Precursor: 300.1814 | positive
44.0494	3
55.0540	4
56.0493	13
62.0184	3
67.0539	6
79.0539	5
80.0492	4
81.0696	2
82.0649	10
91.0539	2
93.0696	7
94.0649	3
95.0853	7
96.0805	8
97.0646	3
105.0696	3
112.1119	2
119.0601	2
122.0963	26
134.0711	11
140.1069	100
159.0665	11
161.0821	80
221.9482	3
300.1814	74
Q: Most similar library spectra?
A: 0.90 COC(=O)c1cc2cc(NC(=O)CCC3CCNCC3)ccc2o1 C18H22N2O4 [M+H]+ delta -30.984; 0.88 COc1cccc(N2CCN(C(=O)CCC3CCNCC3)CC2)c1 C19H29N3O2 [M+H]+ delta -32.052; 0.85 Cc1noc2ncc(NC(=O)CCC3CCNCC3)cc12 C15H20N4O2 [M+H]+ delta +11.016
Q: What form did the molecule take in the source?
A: [M+H]+
Q: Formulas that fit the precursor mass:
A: C16H29NS2 (-0.1 ppm), C16H21N5O (-1.6 ppm), C13H27F2NO2S (+3.6 ppm); 8 CHNOPSFCl formulas within 5 ppm
Q: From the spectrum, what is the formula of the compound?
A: C16H21N5O
Q: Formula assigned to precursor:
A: C16H22N5O+
Q: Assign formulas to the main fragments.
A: 161.0821 C8H9N4+, 159.0665 C8H7N4+, 140.1069 C8H14NO+, 122.0963 C8H12N+, 56.0493 C3H6N+
Q: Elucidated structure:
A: O=C(CCC1CCNCC1)Nc1ccc(-c2ncn[nH]2)cc1
Q: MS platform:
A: Orbitrap ID-X
Q: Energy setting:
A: stepped or merged NCE 20/30/60
